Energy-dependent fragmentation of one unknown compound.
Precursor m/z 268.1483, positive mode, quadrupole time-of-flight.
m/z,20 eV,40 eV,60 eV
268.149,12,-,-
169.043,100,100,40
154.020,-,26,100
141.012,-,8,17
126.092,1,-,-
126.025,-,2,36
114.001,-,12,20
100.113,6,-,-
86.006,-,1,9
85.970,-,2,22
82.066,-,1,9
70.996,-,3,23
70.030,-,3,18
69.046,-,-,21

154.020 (C6H6N2OS+) becomes the base peak at high energy, while 169.043 (C7H9N2OS+) holds that role at low energy.
Adduct	[M+H]+
Fragments	169.043 C7H9N2OS+, 154.020 C6H6N2OS+, 141.012 C5H5N2OS+, 126.025 C5H6N2S+, 70.030 C3H4NO+, 69.046 C3H5N2+
Formula	C13H21N3OS
Smiles	C=C(C)CN(CC)C(=O)Nc1sc(CC)nc1C
Name	3-ethyl-1-(2-ethyl-4-methyl-1,3-thiazol-5-yl)-3-(2-methylprop-2-en-1-yl)urea
